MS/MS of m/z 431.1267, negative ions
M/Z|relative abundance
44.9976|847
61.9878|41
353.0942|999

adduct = [M+HCOO]-
neutral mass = 386.1278
formula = C20H19FN2O5
precursor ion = C21H20FN2O7-
smiles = COC(=O)N1CCc2ccc(F)cc2C1C(=O)NCc1ccc2c(c1)OCO2
instrument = Orbitrap ID-X
collision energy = NCE 20%
